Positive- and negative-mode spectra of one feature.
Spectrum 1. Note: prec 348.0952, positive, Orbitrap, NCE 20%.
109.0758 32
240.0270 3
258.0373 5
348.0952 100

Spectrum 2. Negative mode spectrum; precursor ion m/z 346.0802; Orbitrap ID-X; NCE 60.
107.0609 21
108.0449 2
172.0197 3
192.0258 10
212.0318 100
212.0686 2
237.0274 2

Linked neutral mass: 347.0879 from 348.0952 as [M+H]+, 347.0875 from 346.0802 as [M-H]-
- Empirical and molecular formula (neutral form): C17H12F3N3O2
- List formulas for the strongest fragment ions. from the [M+H]+ precursor, 109.0758 C6H9N2+
- Canonical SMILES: Cc1ccnc(NC(=O)c2c[nH]c3c(C(F)(F)F)cccc3c2=O)c1
